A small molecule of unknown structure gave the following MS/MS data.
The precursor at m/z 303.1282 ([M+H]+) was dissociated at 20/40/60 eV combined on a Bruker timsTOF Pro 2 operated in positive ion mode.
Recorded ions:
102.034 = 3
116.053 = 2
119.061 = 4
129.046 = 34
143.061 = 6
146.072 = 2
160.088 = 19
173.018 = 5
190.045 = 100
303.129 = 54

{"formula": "C15H18N4OS", "name": "3-{[(4-aminoquinazolin-2-yl)methyl]sulfanyl}azepan-2-one", "smiles": "Nc1nc(CSC2CCCCNC2=O)nc2ccccc12"}
